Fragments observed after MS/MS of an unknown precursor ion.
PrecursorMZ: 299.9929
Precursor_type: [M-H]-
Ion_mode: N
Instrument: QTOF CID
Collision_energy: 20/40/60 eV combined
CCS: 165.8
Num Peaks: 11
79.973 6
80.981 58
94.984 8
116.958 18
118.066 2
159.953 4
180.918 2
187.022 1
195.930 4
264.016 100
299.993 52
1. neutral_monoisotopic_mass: 300.9998
2. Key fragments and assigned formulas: 264.016 C12H10NO2S2-; 116.958 C4H2ClS-; 80.981 C4HS-
3. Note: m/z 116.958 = C4H2ClS-
4. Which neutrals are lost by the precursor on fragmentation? ClH (hydrogen chloride) to 264.016
5. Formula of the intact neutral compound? C12H12ClNO2S2
6. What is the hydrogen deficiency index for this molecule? 7
7. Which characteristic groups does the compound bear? sulfonamide, benzene ring, thiophene, aryl chloride
8. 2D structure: O=S(=O)(NCCc1ccccc1)c1ccc(Cl)s1
